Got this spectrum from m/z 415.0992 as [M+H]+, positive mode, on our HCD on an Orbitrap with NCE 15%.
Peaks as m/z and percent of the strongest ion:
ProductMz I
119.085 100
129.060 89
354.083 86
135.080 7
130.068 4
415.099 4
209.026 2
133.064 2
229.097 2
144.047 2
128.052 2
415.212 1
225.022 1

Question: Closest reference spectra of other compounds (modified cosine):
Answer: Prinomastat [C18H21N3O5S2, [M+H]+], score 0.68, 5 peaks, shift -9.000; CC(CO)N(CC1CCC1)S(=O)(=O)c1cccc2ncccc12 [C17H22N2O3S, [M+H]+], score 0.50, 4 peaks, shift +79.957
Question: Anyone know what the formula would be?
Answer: C17H22N2O6S2
Question: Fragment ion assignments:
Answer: 354.083 C16H20NO4S2+, 135.080 C9H11O+, 130.068 C6H12NS+, 129.060 C6H11NS+, 119.085 C9H11+
Question: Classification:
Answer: Benzene and substituted derivatives
Question: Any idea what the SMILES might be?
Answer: CC1(C)SCCN(S(=O)(=O)c2ccc(OCC#CCO)cc2)C1C(=O)NO
Question: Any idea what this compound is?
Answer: Apratastat
